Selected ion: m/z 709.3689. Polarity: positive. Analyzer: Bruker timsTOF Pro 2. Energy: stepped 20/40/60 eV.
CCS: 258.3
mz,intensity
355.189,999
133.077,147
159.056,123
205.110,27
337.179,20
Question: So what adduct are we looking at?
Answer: [2M+H]+
Question: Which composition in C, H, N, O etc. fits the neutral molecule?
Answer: C18H22N6O2
Question: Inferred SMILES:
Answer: Cc1ccc2ncc(C(=O)NCC3CC(c4nncn4C)CC3O)n2c1
